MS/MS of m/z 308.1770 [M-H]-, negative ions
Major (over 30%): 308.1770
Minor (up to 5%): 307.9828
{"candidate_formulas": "C19H23N3O (+0.5 ppm), C9H21F2N9O (+1.8 ppm), C16H24FN3O2 (-3.2 ppm), C14H23F4N3 (+4.7 ppm), C17H28NO2P (-4.8 ppm); 7 CHNOPSFCl formulas within 5 ppm", "formula": "C19H23N3O", "instrument": "Orbitrap ID-X", "collision_energy": "NCE 20"}
